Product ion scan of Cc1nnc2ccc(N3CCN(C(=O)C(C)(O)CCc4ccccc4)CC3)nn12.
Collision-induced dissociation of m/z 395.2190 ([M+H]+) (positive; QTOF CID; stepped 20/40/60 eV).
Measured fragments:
strong (>30%): 219.136 247.131 395.220
medium (5-30%): 135.067 151.087 176.094
weak (<5%): 85.076 91.055 107.061 162.078
Collision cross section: 187.5
